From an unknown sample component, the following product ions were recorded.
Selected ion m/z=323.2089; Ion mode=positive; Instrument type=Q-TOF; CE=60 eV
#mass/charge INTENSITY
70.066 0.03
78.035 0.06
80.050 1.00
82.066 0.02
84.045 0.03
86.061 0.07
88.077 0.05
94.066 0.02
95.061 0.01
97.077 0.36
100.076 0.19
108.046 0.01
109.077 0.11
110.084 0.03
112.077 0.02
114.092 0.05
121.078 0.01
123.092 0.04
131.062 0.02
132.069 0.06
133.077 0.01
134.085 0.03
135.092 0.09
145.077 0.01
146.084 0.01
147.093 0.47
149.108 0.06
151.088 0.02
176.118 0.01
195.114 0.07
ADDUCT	[M+H]+
NEUTRAL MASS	322.2005
PRECURSOR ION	C16H27N4O3+
DIAGNOSTIC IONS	100.076 = methylene-morpholinium
FORMULA	C16H26N4O3
SMILES	COC1CC(c2nc(C)c(C)[nH]2)N(CC(=O)N2CCOCC2)C1
